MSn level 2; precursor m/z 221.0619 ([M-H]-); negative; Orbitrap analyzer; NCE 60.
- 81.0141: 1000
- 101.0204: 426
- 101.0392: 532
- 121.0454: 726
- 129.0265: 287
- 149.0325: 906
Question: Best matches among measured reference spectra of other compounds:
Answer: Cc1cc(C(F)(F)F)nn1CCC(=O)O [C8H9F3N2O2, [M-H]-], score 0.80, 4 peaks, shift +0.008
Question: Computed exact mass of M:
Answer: 222.0692
Question: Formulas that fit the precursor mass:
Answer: C12H11FO3 (-0.2 ppm), C9H16Cl2N2 (+0.6 ppm), C10H13F3S (+0.8 ppm), C7H12ClFN4O (+3.6 ppm), C6H12FN4O2P (+4.4 ppm); 8 CHNOPSFCl formulas within 5 ppm
Question: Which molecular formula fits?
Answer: C12H11FO3
Question: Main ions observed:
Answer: 121.0454 C8H6F-; 101.0392 C8H5-
Question: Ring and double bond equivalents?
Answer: 7
Question: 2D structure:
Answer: O=C(O)C1C2CC1(c1cccc(F)c1)CO2
Question: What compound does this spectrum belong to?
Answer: 4-(3-Fluorophenyl)-2-oxabicyclo[2.1.1]hexane-5-carboxylic acid
